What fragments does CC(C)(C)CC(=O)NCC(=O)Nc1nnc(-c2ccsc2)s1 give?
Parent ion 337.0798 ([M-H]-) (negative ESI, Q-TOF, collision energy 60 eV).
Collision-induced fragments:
FAINT: [97.017, 110.098 [C7H12N-], 126.968, 181.985 [C6H4N3S2-]]
MODERATE: [72.986, 80.025, 154.087 [C8H12NO2-]]
INTENSE: [98.035]
